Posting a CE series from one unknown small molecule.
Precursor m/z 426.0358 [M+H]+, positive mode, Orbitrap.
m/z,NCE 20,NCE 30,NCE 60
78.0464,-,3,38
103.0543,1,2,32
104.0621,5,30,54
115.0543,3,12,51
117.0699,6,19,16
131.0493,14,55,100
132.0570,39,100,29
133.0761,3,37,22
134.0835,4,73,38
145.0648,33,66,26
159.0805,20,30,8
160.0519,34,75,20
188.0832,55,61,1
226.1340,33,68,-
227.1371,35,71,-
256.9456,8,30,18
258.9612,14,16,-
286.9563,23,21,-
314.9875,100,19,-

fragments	314.9875 C12H12IO2+; 286.9563 C10H8IO2+; 258.9612 C9H8IO+; 256.9456 C9H6IO+; 188.0832 C12H12O2+; 159.0805 C11H11O+; 145.0648 C10H9O+; 78.0464 C6H6+
formula	C18H17FINO2
smiles	C#CCOc1c(I)cc(CNc2ccc(F)cc2)cc1OCC
